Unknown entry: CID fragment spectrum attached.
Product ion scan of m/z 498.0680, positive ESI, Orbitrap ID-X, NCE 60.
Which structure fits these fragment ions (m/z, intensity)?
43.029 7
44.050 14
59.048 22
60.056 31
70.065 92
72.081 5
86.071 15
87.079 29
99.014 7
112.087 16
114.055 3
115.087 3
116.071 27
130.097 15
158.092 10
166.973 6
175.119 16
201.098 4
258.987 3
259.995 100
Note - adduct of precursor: [M+H]+. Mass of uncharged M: 497.0610. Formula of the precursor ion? C17H20N7O5S3+. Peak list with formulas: 116.071 C5H10NO2+, 87.079 C3H9N3+, 70.065 C4H8N+, 60.056 CH6N3+, 59.048 CH5N3+. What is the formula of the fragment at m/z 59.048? CH5N3+. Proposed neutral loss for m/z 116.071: C12H10N6O3S3. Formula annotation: C17H19N7O5S3. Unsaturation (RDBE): 12. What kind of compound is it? Amino acids, peptides, and analogues. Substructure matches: carboxylic acid; amide; aniline nitrogen; sulfonamide; guanidine; benzene ring; thiophene. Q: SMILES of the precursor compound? NC(N)=NCCCC(NC(=O)c1sccc1NS(=O)(=O)c1cccc2nsnc12)C(=O)O.
